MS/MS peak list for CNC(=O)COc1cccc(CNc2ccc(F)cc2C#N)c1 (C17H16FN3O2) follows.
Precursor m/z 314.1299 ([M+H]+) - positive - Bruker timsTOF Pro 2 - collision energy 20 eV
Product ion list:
(121.0652 21)|(149.0614 5)
(178.0862 100)
CCS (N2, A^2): 236.8
